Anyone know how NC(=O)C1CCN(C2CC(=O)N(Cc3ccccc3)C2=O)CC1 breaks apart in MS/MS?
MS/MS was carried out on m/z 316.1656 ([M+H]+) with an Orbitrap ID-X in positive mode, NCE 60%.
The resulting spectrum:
>30% | 91.0538 [C7H7+]	93.0569 [C6H7N+]
5-30% | 82.0647 [C5H8N+]	83.0725 [C5H9N+]	55.0539 [C4H7+]	217.0972 [C12H13N2O2+]	111.0674 [C6H9NO+]	110.0596 [C6H8NO+]
